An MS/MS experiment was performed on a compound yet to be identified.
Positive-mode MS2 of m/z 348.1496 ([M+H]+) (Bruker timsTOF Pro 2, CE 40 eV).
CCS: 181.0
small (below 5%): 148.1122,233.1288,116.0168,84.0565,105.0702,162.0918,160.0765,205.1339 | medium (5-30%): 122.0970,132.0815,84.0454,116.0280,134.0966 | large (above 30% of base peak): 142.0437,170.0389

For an [M+H]+ ion, the uncharged species has mass 348.1496 - 1.0073 = 347.1423 Da.
Accurate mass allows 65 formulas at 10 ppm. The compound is C16H21N5O2S (+2.1 ppm, 9 rings plus double bonds).
Top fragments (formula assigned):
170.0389 C6H8N3OS+, loss of C10H14N2O
142.0437 C5H8N3S+, loss of C11H14N2O2
134.0966 C9H12N+, loss of C7H10N4O2S
132.0815 C9H10N+, loss of C7H12N4O2S
122.0970 C8H12N+, loss of C8H10N4O2S
116.0280 C3H6N3S+, loss of C13H16N2O2
84.0454 C4H6NO+, loss of C12H16N4OS
Substructures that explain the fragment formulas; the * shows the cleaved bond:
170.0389 *C(=O)C(C)Sc1nncn1C
142.0437 *C(C)Sc1nncn1C
122.0970 *Nc1c(C)cccc1C
116.0280 *Sc1nncn1C
The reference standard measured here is N-{[(2,6-dimethylphenyl)carbamoyl]methyl}-2-[(4-methyl-4H-1,2,4-triazol-3-yl)sulfanyl]propanamide, C16H21N5O2S, n1ncn(C)c1SC(C)C(=O)NCC(=O)Nc1c(C)cccc1C.
